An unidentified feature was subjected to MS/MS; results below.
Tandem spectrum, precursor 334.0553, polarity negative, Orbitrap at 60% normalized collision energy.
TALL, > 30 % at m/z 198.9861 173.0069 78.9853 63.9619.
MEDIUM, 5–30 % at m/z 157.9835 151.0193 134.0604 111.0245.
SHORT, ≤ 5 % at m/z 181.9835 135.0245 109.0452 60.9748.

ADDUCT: [M-H]-
FORMULA: C16H14FNO4S
SMILES: CC(=O)c1cccc(NC(=O)CS(=O)(=O)c2ccc(F)cc2)c1
